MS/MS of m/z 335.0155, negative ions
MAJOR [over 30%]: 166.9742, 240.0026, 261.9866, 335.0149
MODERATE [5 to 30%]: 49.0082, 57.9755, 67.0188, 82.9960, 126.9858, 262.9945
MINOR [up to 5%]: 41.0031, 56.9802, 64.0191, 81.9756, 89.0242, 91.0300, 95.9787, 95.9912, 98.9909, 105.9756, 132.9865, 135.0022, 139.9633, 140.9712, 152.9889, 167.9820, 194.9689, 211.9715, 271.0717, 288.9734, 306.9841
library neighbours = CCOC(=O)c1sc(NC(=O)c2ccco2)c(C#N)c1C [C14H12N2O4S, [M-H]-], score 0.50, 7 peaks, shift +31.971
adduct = [M-H]-
candidate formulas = C15H11ClFN2O2P (-0.9 ppm), C14H12N2O4S2 (-3.2 ppm), C12H12ClF2N2O3P (-4.3 ppm); 54 CHNOPSFCl formulas within 5 ppm
formula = C14H12N2O4S2
fragments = 261.9866 C11H6N2O2S2-; 240.0026 C9H8N2O2S2-; 166.9742 C6H3N2S2-
smiles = CCOC(=O)c1sc(NC(=O)c2ccco2)c(SC#N)c1C
instrument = Orbitrap ID-X, MSn scans merged into one pseudo-MS2
collision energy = stepped or merged NCE 20/30/40/60
